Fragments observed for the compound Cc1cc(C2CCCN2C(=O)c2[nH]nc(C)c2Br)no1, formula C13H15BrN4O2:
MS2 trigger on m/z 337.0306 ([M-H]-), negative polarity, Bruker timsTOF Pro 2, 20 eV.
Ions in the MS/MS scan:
337.0309(100) <C13H14BrN4O2->
82.0296(85) <C4H4NO->
253.9931(60) <C9H9BrN3O->
158.9565(7) <C4H4BrN2->
CCS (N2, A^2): 169.5
